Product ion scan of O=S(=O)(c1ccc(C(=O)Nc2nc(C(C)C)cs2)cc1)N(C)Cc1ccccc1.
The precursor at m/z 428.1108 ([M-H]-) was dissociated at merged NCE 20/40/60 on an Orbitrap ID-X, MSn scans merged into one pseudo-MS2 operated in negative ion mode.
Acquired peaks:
large: 41.0144 / 140.0412 [C6H8N2S-] / 244.0672 [C13H12N2OS-] / 428.1108 [C21H22N3O3S2-] | medium: 98.0196 [C5H6S-] / 125.0179 [C5H5N2S-] / 138.9859 [C6H3O2S-] / 144.0329 / 145.0407 / 216.0724 / 229.0438 [C12H9N2OS-] / 243.0595 [C13H11N2OS-] / 328.0758 | small: 70.9834 / 173.0178 [C9H5N2S-] / 176.0048
